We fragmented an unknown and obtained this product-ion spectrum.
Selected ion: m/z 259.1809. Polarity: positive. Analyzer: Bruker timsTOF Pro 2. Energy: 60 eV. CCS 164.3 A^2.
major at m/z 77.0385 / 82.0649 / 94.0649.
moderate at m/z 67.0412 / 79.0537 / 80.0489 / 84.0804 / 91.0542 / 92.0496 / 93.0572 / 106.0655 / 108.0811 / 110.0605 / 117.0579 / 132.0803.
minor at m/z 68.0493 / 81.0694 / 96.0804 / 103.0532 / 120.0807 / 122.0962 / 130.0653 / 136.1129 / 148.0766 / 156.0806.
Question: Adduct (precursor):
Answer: [M+H]+
Question: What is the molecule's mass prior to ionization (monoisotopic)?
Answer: 258.1732
Question: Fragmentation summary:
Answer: 108.0811 C7H10N+; 94.0649 C6H8N+; 93.0572 C6H7N+; 92.0496 C6H6N+; 82.0649 C5H8N+; 80.0489 C5H6N+; 77.0385 C6H5+; 67.0412 C4H5N+
Question: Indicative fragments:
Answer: 84.0804 = tetrahydropyridinium (piperidine type), 77.0385 = phenyl
Question: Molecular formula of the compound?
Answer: C16H22N2O
Question: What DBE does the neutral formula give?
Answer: 7
Question: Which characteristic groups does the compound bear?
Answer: amide, tertiary amine, benzene ring, piperidine
Question: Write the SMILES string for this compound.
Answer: c1(NC(=O)C2CCN(CC(=C)C)CC2)ccccc1
Question: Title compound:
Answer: 1-(2-methylprop-2-en-1-yl)-N-phenylpiperidine-4-carboxamide
